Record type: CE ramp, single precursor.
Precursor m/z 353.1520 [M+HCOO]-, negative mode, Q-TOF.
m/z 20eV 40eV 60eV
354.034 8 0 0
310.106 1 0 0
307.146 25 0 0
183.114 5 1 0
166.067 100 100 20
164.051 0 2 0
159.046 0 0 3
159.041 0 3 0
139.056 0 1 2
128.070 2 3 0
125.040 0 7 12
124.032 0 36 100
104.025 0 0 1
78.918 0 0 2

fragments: 307.146 C16H20FN2O3-, 166.067 C9H9FNO-
formula: C16H21FN2O3
smiles: CC1(C)COCC1NC(=O)N1CCOc2cc(F)ccc2C1
